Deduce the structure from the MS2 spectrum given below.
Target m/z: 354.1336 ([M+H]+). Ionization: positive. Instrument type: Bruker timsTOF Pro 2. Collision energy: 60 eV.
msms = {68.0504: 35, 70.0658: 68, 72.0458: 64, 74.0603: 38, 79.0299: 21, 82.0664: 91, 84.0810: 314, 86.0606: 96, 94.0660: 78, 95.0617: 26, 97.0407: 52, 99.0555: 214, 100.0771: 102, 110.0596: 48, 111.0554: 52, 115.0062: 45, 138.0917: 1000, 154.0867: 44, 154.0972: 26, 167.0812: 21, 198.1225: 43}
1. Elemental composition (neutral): C15H20ClN5O3
2. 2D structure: N(C)(C(=O)CCn1cc(Cl)cn1)C1COCC1Oc1cnn(C)c1
